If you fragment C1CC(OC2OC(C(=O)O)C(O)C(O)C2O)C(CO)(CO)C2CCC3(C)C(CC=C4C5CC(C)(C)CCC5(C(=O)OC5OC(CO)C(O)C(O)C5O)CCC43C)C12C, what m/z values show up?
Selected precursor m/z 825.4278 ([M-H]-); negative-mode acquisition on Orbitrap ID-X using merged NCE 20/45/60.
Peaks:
HIGH (> 30 %):
71.0135 [C3H3O2-] / 75.0084 [C2H3O3-] / 85.0291 [C4H5O2-] / 113.0241 [C5H5O3-]
MID (5–30 %):
59.0135 [C2H3O2-] / 72.9928 [C2HO3-] / 87.0084 [C3H3O3-] / 99.0084 [C4H3O3-] / 116.0112 [C4H4O4-] / 175.0246 [C6H7O6-] / 219.1385 [C14H19O2-] / 439.3220 [C29H43O3-] / 487.3407 [C30H47O5-]
